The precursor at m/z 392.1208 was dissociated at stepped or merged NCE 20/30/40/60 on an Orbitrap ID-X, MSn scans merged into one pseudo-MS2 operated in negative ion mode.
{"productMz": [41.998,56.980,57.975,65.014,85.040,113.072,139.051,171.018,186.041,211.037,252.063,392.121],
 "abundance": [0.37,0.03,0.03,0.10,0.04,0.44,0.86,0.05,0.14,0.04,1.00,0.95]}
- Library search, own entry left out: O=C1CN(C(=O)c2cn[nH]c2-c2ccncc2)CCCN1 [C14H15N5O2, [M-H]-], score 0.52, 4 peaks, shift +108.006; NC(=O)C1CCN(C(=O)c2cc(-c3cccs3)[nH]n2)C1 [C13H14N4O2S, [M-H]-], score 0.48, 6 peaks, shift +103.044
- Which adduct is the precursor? [M-H]-
- Neutral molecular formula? C17H23N5O2S2
- Fingerprint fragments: 41.998 = cyanate
- Number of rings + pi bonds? 9
- Likely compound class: Carboxylic acids and derivatives / Amino acids, peptides, and analogues
- Identify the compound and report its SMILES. c1(C)nc(NC(=O)N2CCCC2C(N)=O)sc1-c1csc(C(C)(C)C)n1
- So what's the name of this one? A66
